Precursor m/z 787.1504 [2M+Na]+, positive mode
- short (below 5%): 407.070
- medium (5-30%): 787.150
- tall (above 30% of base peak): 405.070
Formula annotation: C17H16F2N2O4S. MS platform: Bruker timsTOF Pro 2. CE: 20 eV. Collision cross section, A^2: 256.7.
